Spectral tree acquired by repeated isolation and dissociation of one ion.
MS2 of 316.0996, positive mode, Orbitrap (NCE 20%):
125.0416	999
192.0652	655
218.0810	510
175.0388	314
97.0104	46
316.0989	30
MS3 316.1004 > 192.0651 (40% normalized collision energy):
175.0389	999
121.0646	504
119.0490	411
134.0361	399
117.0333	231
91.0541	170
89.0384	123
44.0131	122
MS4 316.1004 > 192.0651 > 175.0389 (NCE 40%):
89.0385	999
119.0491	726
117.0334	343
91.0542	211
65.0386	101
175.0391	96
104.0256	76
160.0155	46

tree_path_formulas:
C17H18NO3S+ -(C7H8S)-> C10H10NO3+ -(H3N)-> C10H7O3+
Adduct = [M+H]+
Formula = C17H17NO3S
Smiles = COc1cccc2cc(C(=O)NC(C)Cc3cccs3)oc12
